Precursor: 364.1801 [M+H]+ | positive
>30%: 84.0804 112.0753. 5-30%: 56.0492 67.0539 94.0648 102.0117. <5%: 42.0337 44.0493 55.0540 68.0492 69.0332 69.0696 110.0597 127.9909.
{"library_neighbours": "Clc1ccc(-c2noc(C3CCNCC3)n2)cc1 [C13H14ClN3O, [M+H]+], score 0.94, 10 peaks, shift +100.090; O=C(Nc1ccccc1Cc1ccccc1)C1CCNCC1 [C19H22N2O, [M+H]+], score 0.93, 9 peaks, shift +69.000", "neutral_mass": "363.1729", "formula": "C17H25N5O2S", "diagnostic_ions": "84.0804 = tetrahydropyridinium (piperidine type)", "smiles": "O=C(Nc1nncs1)C1CCN(C(=O)NCC2CC3CCC2C3)CC1", "instrument": "Orbitrap ID-X", "collision_energy": "NCE 60%"}
